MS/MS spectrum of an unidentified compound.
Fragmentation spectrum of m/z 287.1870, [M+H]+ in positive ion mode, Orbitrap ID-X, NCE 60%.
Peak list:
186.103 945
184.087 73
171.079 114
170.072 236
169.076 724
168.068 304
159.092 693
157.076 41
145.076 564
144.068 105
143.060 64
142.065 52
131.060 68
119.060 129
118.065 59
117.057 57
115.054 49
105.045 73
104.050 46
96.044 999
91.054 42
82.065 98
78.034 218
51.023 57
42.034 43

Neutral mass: 286.1794. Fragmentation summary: 186.103 C11H12N3+, 169.076 C11H9N2+, 159.092 C10H11N2+. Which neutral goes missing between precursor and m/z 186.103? C5H11NO. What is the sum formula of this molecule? C16H22N4O. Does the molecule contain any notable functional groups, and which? secondary amine; pyridine; pyrazole. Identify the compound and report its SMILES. c1(-n2nc(C)c(CNCC3CCCO3)c2C)ccccn1.
